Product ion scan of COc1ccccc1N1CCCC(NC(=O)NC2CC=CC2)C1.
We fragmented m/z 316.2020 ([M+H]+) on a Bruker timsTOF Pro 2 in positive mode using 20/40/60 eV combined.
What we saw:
strong (>30%): 190.1232 [C12H16NO+] 233.1289 [C13H17N2O2+] 316.2024 [C18H26N3O2+] 207.1498 [C12H19N2O+]
medium (5-30%): 162.0920 [C10H12NO+] 174.0919 [C11H12NO+] 160.0762 [C10H10NO+] 147.0680 [C9H9NO+] 130.0656 [C9H8N+] 159.1045 [C11H13N+] 146.0604 [C9H8NO+] 134.0602 [C8H8NO+] 133.0527 [C8H7NO+] 131.0727 [C9H9N+] 120.0446 [C7H6NO+] 119.0369 [C7H5NO+] 84.0809 [C5H10N+] 158.0969 [C11H12N+] 136.0762 [C8H10NO+]
weak (<5%): 121.0532 [C7H7NO+]
